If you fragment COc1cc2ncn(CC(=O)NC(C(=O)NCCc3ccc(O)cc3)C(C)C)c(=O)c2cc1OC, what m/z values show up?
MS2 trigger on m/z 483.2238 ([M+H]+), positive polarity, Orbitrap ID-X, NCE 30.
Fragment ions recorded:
- 219.076 / 0.12 (C11H11N2O3+)
- 247.071 / 1.00 (C12H11N2O4+)
- 318.145 / 0.09 (C16H20N3O4+)
